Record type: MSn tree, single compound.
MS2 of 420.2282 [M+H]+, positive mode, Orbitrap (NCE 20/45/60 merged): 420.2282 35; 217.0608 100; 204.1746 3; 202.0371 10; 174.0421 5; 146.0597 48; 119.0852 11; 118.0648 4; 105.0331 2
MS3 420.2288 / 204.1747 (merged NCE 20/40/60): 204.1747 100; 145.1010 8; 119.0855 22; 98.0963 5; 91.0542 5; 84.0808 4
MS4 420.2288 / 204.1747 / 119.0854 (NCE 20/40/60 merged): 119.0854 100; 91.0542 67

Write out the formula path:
C25H30N3O3+, minus C11H8N2O3 gives C14H22N+, minus C5H11N gives C9H11+
Question: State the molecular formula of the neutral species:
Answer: C25H29N3O3
Question: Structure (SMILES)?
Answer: Cc1ccc(CC2CCN(C(=O)c3ccc(C4(C)NC(=O)NC4=O)cc3)CC2)cc1C
